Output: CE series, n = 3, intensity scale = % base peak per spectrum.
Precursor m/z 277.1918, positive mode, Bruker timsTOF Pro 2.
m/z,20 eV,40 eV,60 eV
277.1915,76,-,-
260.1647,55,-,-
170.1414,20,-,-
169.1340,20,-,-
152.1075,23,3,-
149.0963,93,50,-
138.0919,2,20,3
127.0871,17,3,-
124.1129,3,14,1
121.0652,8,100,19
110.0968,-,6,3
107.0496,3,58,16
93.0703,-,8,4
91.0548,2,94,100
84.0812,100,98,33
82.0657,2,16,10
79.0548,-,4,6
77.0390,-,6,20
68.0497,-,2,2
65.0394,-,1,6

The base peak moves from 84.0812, C5H10N+, at the lowest energy to 91.0548, C7H7+, at the highest.
Adduct: [M+H]+
Fragments: 260.1647 C16H22NO2+, 170.1414 C9H18N2O+, 169.1340 C9H17N2O+, 152.1075 C9H14NO+, 149.0963 C10H13O+, 138.0919 C8H12NO+, 127.0871 C6H11N2O+, 124.1129 C8H14N+
Formula: C16H24N2O2
Smiles: CCC(Oc1ccccc1C)C(=O)N1CCCC(N)C1
Name: 1-(3-aminopiperidin-1-yl)-2-(2-methylphenoxy)butan-1-one
